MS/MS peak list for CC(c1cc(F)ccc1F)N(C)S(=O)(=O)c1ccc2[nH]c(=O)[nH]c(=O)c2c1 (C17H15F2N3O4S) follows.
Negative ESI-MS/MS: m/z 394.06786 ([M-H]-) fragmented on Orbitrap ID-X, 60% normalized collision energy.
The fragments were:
mzs <- c(41.99810, 121.01634, 136.02709, 160.02713, 163.01430, 176.02204, 188.04584, 189.05368)
intensities <- c(56, 125, 64, 1000, 179, 74, 175, 49)
